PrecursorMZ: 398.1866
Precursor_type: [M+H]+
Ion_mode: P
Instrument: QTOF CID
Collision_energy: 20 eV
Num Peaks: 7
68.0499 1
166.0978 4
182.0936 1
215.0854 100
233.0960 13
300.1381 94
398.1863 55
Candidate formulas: C17H27N5O4S (+2.4 ppm), C18H20FN9O (+4.6 ppm), C14H29ClFN7OS (-8.5 ppm), C20H29ClFN3S (+9.7 ppm); 85 CHNOPSFCl formulas within 10 ppm
Chemical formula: C17H27N5O4S
MS2 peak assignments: 300.1381 C13H22N3O3S+, 166.0978 C8H12N3O+
Rings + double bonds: 7
What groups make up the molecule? alcohol; sulfonamide; pyrrolidine; pyrazole
In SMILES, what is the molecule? CCc1noc(C2CC(O)CN2S(=O)(=O)c2c(C)nn(CC(C)C)c2C)n1
